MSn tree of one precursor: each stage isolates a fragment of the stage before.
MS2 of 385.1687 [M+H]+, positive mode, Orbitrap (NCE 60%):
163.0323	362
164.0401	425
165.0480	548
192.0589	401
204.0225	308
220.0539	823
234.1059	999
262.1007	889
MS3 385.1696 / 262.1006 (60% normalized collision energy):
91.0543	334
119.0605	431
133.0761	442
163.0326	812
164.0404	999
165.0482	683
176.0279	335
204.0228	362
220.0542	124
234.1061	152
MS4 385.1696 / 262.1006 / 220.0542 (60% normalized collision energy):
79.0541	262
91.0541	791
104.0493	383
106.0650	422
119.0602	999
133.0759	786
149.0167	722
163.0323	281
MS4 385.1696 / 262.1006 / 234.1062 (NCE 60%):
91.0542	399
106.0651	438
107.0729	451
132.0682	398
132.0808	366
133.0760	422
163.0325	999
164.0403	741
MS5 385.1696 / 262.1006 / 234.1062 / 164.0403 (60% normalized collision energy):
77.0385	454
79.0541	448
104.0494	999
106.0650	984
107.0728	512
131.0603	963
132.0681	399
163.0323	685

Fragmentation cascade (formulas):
C20H25N4O2S+, minus C7H9NO gives C13H16N3OS+, minus C3H6 gives C10H10N3OS+
C20H25N4O2S+, minus C7H9NO gives C13H16N3OS+, minus CO gives C12H16N3S+, minus C4H8N gives C8H8N2S+
{"formula": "C20H24N4O2S", "smiles": "COc1ccccc1NC(=O)CSc1nnc2c(n1)C1(C)CCC2C1(C)C"}
